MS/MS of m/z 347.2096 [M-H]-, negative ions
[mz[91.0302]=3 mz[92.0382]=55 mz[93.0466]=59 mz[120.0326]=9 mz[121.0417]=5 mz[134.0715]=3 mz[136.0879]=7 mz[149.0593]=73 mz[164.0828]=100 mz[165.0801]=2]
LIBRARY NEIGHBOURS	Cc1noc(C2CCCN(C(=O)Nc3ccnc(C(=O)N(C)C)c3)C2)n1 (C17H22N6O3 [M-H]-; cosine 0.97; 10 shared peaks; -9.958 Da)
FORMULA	C18H28N4O3
FRAGMENTS	164.0828 C8H10N3O-; 149.0593 C9H9O2-; 136.0879 C7H10N3-; 121.0417 C6H5N2O-; 120.0326 C6H4N2O-; 93.0466 C5H5N2-; 92.0382 C5H4N2-
RDBE	7
SMILES	CC(C)C1OCCCC1CNC(=O)Nc1ccnc(C(=O)N(C)C)c1
INSTRUMENT	Bruker timsTOF Pro 2
COLLISION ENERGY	60 eV
CCS	198.1
